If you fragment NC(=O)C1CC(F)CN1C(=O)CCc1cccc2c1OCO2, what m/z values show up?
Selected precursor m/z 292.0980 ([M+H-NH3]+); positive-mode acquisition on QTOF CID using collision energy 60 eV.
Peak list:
68.050:20 77.039:22 79.055:10 88.056:100 91.055:35 105.034:14 119.050:9 135.045:62
